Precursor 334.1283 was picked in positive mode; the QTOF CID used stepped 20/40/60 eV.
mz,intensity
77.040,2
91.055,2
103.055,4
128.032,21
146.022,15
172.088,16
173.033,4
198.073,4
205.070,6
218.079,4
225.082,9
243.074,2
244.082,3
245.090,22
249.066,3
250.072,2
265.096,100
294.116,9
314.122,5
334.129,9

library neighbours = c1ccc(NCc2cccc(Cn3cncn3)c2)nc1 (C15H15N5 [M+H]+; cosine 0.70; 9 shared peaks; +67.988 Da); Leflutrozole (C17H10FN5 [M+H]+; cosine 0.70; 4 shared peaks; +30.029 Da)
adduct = [M+H]+
formula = C16H14F3N5
fragments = 314.122 C16H14F2N5+; 294.116 C16H13FN5+; 265.096 C14H12F3N2+; 245.090 C14H11F2N2+; 225.082 C14H10FN2+; 172.088 C10H10N3+; 146.022 C6H3F3N+; 128.032 C6H4F2N+
neutral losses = FH (hydrogen fluoride) to 314.122
smiles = FC(F)(F)c1cccnc1NCc1cccc(Cn2cncn2)c1
